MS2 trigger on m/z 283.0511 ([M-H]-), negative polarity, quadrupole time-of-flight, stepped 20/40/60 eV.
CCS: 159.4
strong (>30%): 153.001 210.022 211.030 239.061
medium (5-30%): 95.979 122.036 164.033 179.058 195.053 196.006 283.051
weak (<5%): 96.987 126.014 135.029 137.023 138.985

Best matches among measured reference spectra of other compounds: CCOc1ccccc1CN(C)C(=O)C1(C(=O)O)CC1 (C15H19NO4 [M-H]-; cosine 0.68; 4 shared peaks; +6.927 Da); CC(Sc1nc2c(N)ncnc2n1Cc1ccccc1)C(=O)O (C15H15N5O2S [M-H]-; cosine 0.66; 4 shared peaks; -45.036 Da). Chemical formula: C10H12N4O4S. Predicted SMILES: CC(Sc1nc2c([nH]1)c(=O)n(C)c(=O)n2C)C(=O)O.
